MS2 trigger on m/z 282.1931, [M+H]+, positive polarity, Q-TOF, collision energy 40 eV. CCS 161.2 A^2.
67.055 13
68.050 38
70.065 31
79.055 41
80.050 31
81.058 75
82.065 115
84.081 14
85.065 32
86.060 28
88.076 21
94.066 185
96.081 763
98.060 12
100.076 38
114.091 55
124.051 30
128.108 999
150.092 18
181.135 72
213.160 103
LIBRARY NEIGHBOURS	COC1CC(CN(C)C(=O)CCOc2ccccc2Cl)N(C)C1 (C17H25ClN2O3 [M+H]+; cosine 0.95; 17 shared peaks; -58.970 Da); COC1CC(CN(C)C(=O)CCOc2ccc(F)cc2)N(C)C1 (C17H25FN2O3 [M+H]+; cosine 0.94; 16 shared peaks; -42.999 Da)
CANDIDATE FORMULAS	C10H24FN5O3 (-1.8 ppm), C13H23N5O2 (+2.3 ppm), C11H28N3O3P (-3.6 ppm), C12H28ClN3O2 (-4.2 ppm), C10H27N5O2S (-9.7 ppm); 7 CHNOPSFCl formulas within 10 ppm
FORMULA	C13H23N5O2
PRECURSOR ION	C13H24N5O2+
NAME	N-{[(2S,4S)-4-methoxy-1-methylpyrrolidin-2-yl]methyl}-N-methyl-3-(1H-1,2,4-triazol-1-yl)propanamide
SMILES	COC1CC(CN(C)C(=O)CCn2cncn2)N(C)C1
